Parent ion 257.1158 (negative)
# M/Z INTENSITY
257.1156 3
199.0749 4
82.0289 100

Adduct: [M-H]-
Formula: C12H14N6O
Precursor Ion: C12H13N6O-
Fragments: 199.0749 C9H7N6-; 82.0289 C4H4NO-
Groups: pyrimidine
Smiles: n1occ(C)c1CNc1cc(CC)nc2ncnn12
Name: 5-ethyl-N-[(4-methyl-1,2-oxazol-3-yl)methyl]-[1,2,4]triazolo[1,5-a]pyrimidin-7-amine
Instrument: Bruker timsTOF Pro 2
Collision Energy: 20 eV
Ccs: 171.7
